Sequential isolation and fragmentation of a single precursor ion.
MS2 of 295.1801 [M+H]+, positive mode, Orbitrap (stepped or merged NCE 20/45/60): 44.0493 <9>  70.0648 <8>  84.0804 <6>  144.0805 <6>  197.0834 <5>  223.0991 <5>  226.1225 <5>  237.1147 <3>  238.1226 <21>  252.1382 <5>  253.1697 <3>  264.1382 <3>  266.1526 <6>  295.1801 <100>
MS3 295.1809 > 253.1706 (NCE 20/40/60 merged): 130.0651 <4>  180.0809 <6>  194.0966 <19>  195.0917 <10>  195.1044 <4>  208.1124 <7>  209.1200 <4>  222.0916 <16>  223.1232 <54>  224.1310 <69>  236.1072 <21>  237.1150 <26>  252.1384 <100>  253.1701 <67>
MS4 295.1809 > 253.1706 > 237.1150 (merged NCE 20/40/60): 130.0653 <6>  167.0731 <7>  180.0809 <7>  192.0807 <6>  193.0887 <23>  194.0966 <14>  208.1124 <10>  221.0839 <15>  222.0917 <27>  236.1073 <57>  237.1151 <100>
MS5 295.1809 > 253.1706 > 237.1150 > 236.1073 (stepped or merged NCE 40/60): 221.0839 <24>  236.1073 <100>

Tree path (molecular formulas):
C19H23N2O+ -(C2H2O)-> C17H21N2+
{"formula": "C19H22N2O", "smiles": "CCC12CCCN3CCc4c(n(c5ccccc45)C(=O)C1)C32", "name": "eburnamonine"}
